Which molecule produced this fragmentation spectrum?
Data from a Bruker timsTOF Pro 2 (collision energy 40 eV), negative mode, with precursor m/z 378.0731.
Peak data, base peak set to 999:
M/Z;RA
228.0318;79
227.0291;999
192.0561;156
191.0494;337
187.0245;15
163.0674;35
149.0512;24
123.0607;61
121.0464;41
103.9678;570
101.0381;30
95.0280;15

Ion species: [M-H]-
Which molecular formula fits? C17H15F2N3O3S
What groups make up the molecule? aniline nitrogen; sulfonamide; benzene ring; aryl fluoride
2D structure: Cc1ccc(CS(=O)(=O)Nc2nnc(-c3cc(F)ccc3C)o2)cc1F
